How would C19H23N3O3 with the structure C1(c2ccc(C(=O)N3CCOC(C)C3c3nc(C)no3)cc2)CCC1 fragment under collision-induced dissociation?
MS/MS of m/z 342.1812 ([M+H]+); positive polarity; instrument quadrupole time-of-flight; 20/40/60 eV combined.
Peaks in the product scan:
77.039 6
103.055 25
131.050 85
159.081 100
